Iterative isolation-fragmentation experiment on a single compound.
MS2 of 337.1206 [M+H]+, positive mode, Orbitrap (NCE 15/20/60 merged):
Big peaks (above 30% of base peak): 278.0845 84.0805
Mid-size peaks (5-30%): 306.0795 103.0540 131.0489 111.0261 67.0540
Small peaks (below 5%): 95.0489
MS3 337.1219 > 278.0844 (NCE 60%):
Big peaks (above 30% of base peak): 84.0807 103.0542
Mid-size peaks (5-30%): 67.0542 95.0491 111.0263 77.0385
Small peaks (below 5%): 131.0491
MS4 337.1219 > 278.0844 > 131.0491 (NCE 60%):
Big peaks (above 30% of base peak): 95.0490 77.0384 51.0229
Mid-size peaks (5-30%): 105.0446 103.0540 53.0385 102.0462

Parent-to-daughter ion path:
C16H21N2O4S+ -(C2H5NO)-> C14H16NO3S+ -(C5H9NO2S)-> C9H7O+
1. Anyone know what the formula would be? C16H20N2O4S
2. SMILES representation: CNC(=O)C1(NC(=O)C2Cc3ccccc3S2(=O)=O)CCCC1
